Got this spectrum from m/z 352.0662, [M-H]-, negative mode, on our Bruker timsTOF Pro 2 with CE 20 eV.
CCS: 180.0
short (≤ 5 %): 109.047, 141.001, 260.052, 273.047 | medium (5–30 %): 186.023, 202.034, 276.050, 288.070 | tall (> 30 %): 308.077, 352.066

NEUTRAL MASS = 353.0733
CANDIDATE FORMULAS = C16H16FNO5S (+0.4 ppm), C11H14ClF6N3O (+1.5 ppm), C9H14ClF2N9S (-4.2 ppm), C10H18F3NO7S (-6.0 ppm), C10H16ClF4N3O4 (-8.7 ppm); 112 CHNOPSFCl formulas within 10 ppm
FORMULA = C16H16FNO5S
PRECURSOR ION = C16H15FNO5S-
FRAGMENTS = 308.077 C15H15FNO3S-, 288.070 C15H14NO3S-, 276.050 C14H11FNO2S-, 273.047 C14H11NO3S-, 202.034 C8H9FNO2S-, 186.023 C7H8NO3S-, 109.047 C7H6F-
SMILES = S(=O)(=O)(NCCc1ccc(F)cc1)c1cc(C(=O)O)ccc1OC
